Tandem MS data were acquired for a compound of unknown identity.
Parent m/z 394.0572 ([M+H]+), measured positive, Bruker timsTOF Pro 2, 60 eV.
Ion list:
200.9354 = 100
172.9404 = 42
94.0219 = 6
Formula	C17H17BrFN3O2
Name	rac-(1R,5R)-2-(4-bromo-2-fluorobenzoyl)-1-(5-ethyl-1,3,4-oxadiazol-2-yl)-2-azabicyclo[3.2.0]heptane
Smiles	CCc1nnc(C23CCC2CCN3C(=O)c2ccc(Br)cc2F)o1
